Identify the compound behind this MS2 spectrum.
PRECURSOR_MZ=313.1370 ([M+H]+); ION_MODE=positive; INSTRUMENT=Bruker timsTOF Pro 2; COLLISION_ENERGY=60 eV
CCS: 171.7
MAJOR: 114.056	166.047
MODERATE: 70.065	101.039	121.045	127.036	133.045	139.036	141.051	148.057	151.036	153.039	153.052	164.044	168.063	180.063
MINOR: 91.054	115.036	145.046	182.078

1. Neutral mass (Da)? 312.1285
2. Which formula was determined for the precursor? C15H19F2N2O3+
3. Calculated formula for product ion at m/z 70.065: C4H8N+
4. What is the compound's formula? C15H18F2N2O3
5. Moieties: tertiary amine, carbamate, benzene ring, morpholine, aryl fluoride
6. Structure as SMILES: O=C1OCCN1CCN1CCOC(c2ccc(F)c(F)c2)C1
